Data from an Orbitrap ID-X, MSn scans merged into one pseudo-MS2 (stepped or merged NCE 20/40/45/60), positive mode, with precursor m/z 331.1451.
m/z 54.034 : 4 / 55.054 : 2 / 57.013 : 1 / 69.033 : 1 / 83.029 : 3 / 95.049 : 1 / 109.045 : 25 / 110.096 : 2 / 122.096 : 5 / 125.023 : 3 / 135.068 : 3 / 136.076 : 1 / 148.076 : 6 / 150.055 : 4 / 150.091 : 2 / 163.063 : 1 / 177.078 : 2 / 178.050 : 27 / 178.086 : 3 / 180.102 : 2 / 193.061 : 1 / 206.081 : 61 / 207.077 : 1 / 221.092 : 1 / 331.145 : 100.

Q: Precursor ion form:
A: [M+H]+
Q: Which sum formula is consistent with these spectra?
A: C18H19FN2O3
Q: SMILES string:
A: N(Cc1ccc(F)cc1)C(=O)c1c(OC)cc(=O)n2c1CCCC2
